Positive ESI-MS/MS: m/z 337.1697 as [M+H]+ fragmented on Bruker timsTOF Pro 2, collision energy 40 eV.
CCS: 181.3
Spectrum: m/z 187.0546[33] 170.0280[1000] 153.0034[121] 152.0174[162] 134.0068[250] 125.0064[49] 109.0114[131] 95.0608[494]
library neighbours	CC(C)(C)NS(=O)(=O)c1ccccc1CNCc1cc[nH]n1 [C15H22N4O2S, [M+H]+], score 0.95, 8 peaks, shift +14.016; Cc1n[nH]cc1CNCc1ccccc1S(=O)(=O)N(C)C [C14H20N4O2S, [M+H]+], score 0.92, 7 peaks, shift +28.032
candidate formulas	C16H21F5N2 (-0.2 ppm), C16H24N4O2S (+1.3 ppm), C13H25FN4O3S (-2.1 ppm); 42 CHNOPSFCl formulas within 10 ppm
formula	C16H24N4O2S
fragments	170.0280 C7H8NO2S+; 134.0068 C7H4NS+; 95.0608 C5H7N2+
rdbe	7
smiles	Cc1n[nH]cc1CNCc1ccccc1S(=O)(=O)NC(C)(C)C
